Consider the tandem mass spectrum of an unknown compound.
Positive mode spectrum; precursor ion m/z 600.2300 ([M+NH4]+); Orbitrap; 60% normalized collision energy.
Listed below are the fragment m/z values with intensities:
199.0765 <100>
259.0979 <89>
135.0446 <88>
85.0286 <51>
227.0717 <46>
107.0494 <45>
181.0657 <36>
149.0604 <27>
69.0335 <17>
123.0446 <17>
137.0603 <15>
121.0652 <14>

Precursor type [M+NH4]+; M(neutral) = 600.2300 - 18.0338 = 582.1962 Da.
Only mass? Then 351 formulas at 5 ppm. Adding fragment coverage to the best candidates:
C39H31ClO3 0.0 ppm, 100%
C28H30N4O10 0.0 ppm, 100%
C38H31O4P +0.3 ppm, 100%
C27H34O14 +2.3 ppm, 100%
Candidate C27H34O14 preferred (+2.3 ppm, RDBE 11); candidates such as C39H31ClO3 achieve the same coverage only with more heteroatom kinds.
Given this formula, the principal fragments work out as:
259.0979 C15H15O4+, loss of C12H23NO10
227.0717 C14H11O3+, loss of C13H27NO11
149.0604 C9H9O2+, loss of C18H29NO12
137.0603 C8H9O2+, loss of C19H29NO12
135.0446 C8H7O2+, loss of C19H31NO12
123.0446 C7H7O2+, loss of C20H31NO12
107.0494 C7H7O+, loss of C20H31NO13
85.0286 C4H5O2+, loss of C23H33NO12
69.0335 C4H5O+, loss of C23H33NO13
Each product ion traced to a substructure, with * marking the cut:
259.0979 *Oc1cc(O)cc(C=Cc2ccc(O*)c(OC)c2)c1
149.0604 *C=Cc1ccc(O*)c(OC)c1
137.0603 *C=Cc1cc(O)cc(O*)c1
135.0446 *C=Cc1cc(O)cc(O*)c1
Class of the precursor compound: Phenylpropanoids and polyketides > Stilbenes
Known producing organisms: Gnetum gnemon
Taken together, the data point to Gnetifolin K (C27H34O14; COc1cc(C=Cc2cc(O)cc(OC3OC(CO)C(O)C(O)C3O)c2)ccc1OC1OC(CO)C(O)C(O)C1O).
